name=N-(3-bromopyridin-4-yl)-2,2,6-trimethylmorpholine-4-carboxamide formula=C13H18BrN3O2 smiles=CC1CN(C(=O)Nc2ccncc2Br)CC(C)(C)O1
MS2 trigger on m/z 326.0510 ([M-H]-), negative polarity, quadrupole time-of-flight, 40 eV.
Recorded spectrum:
170.956 | 1.00 = C5H4BrN2- / 78.919 | 0.68 = Br- / 91.030 | 0.22 = C5H3N2- / 196.936 | 0.15 = C6H2BrN2O- / 326.046 | 0.07
